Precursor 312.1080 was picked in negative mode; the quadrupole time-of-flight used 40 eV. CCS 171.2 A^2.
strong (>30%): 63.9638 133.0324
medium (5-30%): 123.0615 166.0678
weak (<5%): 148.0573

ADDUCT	[M-H]-
NEUTRAL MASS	313.1148
FORMULA	C15H20FNO3S
FRAGMENTS	166.0678 C9H9FNO-; 148.0573 C9H7FN-; 133.0324 C5H9O2S-; 123.0615 C8H8F-; 63.9638 O2S-
SMILES	Cc1cc(F)cc(C)c1C(=O)NCC1CCCCS1(=O)=O
